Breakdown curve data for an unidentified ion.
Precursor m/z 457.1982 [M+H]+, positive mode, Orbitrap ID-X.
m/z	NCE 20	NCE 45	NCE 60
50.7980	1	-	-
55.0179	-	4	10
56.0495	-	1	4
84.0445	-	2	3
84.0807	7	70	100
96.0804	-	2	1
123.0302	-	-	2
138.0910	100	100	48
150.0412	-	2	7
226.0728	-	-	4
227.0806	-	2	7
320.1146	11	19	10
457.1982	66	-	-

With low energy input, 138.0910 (C8H12NO+) is the prominent product ion; with high energy input, 84.0807 (C5H10N+) is.
{"fragments": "320.1146 C17H14N5O2+, 138.0910 C8H12NO+, 84.0807 C5H10N+, 55.0179 C3H3O+", "formula": "C25H24N6O3", "smiles": "C=CC(=O)N1CCCC(n2c(=O)n(-c3ccc(Oc4ccccc4)cc3)c3c(N)ncnc32)C1"}
